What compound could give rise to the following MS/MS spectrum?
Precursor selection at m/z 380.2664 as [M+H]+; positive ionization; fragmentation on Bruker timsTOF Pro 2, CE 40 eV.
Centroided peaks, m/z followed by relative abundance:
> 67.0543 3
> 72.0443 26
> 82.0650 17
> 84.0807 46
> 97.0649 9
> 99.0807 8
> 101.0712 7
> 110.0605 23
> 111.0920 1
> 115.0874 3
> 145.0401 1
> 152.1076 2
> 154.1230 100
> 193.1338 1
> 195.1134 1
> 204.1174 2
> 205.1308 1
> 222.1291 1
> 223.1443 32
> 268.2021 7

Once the [M+H]+ adduct is accounted for, M = 380.2664 - 1.0073 = 379.2591 Da.
We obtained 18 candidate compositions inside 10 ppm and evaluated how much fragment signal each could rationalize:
C19H33N5O3 +2.1 ppm, 99%
C14H34ClN9O +4.3 ppm, 90%
C14H31F2N9O -7.5 ppm, 98%
C16H35ClFN7 -9.3 ppm, 89%
The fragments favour C19H33N5O3 (+2.1 ppm; RDBE 6).
MS2 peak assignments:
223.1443 C12H19N2O2+, loss of C7H15N3O
154.1230 C9H16NO+, loss of C10H18N4O2
110.0605 C6H8NO+, loss of C13H26N4O2
97.0649 C6H9O+, loss of C13H25N5O2
84.0807 C5H10N+, loss of C14H24N4O3; tetrahydropyridinium (piperidine type)
82.0650 C5H8N+, loss of C14H26N4O3
72.0443 C3H6NO+, loss of C16H28N4O2
Substructure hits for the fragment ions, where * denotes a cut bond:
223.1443 *C(=O)N1CCC(NC(*)C2CCOCC2)CC1
110.0605 *C(=O)N1CCC(*)CC1
97.0649 *C(*)C1CCOCC1
84.0807 *C1CCN(*)CC1
The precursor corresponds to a C19H33N5O3 species with structure CC(C)c1noc(C(NC2CCN(C(=O)N(C)C)CC2)C2CCOCC2)n1.
